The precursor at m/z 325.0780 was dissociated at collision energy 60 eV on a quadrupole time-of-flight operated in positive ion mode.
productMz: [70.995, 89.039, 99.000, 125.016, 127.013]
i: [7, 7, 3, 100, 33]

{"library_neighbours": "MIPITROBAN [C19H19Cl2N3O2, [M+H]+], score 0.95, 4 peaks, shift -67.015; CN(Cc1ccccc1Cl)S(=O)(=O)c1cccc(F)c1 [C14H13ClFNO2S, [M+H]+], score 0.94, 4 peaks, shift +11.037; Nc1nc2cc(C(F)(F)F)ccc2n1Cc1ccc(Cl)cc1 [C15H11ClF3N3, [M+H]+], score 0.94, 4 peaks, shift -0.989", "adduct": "[M+H]+", "neutral_mass": "324.0699", "candidate_formulas": "C10H14F2N4O4S (+1.1 ppm), C15H17ClN2O2S (+2.5 ppm), C8H16F3N2O6P (+2.8 ppm), C11H10F2N8S (-3.1 ppm), C9H19ClF2N2O4S (-4.6 ppm); 94 CHNOPSFCl formulas within 10 ppm", "formula": "C15H17ClN2O2S", "groups": "amide; benzene ring; thiazole; aryl chloride", "smiles": "CCOCC(=O)NCc1csc(Cc2ccc(Cl)cc2)n1"}
